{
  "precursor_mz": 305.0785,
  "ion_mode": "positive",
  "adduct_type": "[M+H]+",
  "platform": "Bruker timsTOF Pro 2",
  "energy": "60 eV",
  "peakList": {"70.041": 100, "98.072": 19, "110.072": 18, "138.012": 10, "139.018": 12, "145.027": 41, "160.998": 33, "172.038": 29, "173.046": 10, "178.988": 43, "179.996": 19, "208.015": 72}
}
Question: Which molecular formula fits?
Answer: C12H12ClF3N4
Question: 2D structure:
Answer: CCn1nncc1CNc1ccc(Cl)c(C(F)(F)F)c1
